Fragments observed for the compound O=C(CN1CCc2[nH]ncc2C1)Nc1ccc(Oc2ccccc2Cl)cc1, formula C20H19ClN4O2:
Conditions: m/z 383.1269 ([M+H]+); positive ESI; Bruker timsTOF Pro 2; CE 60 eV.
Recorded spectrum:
80.050;0.13
82.067;0.04
93.058;0.05
95.062;0.71
104.050;0.07
105.058;0.12
107.061;0.86
109.077;0.75
124.088;0.13
136.088;1.00
220.053;0.06
232.053;0.82
